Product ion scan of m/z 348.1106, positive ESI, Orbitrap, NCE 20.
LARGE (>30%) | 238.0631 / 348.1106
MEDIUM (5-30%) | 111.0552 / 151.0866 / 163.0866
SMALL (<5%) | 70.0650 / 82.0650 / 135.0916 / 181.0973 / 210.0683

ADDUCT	[M+H]+
NEUTRAL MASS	347.1037
PRECURSOR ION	C17H19ClN3O3+
FRAGMENTS	238.0631 C12H13ClNO2+; 163.0866 C9H11N2O+; 151.0866 C8H11N2O+; 111.0552 C5H7N2O+; 82.0650 C5H8N+
FORMULA	C17H18ClN3O3
RDBE	10
GROUPS	amide, benzene ring, aryl chloride
SMILES	Cc1ccc(=O)n(CC2CN(C(=O)COc3cccc(Cl)c3)C2)n1
